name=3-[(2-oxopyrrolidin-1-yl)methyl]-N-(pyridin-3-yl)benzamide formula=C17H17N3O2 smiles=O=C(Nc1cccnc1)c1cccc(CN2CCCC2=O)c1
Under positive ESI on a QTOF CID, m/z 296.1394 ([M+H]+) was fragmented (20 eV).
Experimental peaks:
Mass: 182.0624 184.0760 202.0869 211.0878 296.1398
height: 3 8 85 11 100
ion: [C12H8NO+] [C12H10NO+] [C12H12NO2+] [C13H11N2O+] [C17H18N3O2+]
CCS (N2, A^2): 170.5
